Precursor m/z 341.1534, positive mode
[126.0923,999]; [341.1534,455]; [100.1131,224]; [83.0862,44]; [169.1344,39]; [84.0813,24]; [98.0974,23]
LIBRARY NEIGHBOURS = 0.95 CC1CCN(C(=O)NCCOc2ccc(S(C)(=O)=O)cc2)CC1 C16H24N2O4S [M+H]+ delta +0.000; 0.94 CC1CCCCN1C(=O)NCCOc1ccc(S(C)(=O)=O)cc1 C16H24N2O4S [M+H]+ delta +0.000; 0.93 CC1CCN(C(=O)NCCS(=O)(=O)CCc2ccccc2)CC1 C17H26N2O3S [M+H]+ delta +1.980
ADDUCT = [M+H]+
NEUTRAL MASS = 340.1457
FORMULA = C16H24N2O4S
FRAGMENTS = 169.1344 C9H17N2O+; 126.0923 C7H12NO+; 100.1131 C6H14N+; 83.0862 C6H11+
RDBE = 6
SMILES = O=C(NCCOc1ccc(S(C)(=O)=O)cc1)N1CCCC(C)C1
INSTRUMENT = Bruker timsTOF Pro 2
COLLISION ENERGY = 20 eV
CCS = 188.4
